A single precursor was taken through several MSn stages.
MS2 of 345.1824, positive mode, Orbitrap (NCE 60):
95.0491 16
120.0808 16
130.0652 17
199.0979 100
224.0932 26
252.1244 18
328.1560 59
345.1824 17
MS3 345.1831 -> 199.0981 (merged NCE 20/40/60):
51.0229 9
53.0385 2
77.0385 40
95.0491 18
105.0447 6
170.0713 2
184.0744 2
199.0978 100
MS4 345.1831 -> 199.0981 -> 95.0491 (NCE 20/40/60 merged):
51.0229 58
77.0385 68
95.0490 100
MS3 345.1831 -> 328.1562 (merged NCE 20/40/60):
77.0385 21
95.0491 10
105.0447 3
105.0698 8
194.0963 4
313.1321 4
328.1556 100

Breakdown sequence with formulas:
C20H21N6+ -(H3N)-> C20H18N5+
ADDUCT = [M+H]+
FORMULA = C20H20N6
SMILES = Cc1ccc(Nc2nc(Nc3ccccc3)c3cnn(C)c3n2)cc1C
